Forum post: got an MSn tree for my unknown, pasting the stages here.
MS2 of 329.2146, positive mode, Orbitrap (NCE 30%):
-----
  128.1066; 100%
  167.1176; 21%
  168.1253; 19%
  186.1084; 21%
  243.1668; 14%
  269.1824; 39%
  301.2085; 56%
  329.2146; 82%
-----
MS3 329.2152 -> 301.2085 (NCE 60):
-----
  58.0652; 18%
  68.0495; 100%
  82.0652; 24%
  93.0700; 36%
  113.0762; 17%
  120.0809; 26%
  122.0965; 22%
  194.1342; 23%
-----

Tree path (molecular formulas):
C16H27F2N4O+ -(N2)-> C16H27F2N2O+
Which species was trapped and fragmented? [M+H]+
Give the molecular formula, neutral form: C16H26F2N4O
Canonical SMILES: COC1CCN(Cc2cn(CCC3CCCC3(F)F)nn2)CC1
